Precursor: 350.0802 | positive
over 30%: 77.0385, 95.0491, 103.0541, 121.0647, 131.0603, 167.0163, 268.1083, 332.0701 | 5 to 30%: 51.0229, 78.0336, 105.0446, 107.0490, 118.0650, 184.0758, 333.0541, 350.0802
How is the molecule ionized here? [M+H]+. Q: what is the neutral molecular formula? C15H15N3O5S. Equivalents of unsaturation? 10. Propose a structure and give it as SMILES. NS(=O)(=O)c1ccc(CCNC(=O)c2ccnc(C(=O)O)c2)cc1. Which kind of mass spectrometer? Orbitrap ID-X, MSn scans merged into one pseudo-MS2. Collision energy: stepped or merged NCE 20/30/40/60.
